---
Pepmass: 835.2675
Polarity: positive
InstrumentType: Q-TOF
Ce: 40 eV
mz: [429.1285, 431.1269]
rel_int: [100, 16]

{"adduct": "[2M+Na]+", "formula": "C20H26N2O3S2"}
